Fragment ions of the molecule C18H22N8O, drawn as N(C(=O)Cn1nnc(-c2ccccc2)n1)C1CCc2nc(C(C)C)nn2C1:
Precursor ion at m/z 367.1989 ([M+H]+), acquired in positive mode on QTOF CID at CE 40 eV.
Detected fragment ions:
# MZ  INTENSITY
68.050  0.063
97.077  0.054
104.050  0.069
122.072  0.078
125.095  0.093
131.061  0.067
138.103  0.238
164.119  0.757
180.137  0.125
191.129  0.114
207.125  1.000
339.192  0.079
